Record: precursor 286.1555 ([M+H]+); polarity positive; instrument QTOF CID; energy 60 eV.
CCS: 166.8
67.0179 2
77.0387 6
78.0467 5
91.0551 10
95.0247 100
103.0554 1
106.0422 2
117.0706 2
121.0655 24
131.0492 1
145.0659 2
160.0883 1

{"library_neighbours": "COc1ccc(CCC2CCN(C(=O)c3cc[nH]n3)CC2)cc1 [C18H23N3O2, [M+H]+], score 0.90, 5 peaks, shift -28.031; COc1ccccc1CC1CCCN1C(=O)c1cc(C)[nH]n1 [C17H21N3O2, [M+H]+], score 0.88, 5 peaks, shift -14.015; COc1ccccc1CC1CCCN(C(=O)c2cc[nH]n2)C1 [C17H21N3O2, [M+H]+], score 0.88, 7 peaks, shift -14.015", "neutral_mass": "285.1477", "candidate_formulas": "C16H19N3O2 (+1.7 ppm), C11H20ClN7 (+4.7 ppm), C9H24FN5S2 (+8.8 ppm); 20 CHNOPSFCl formulas within 10 ppm", "formula": "C16H19N3O2", "rdbe": "9", "smiles": "COc1ccc(CC2CCN(C(=O)c3cc[nH]n3)C2)cc1"}
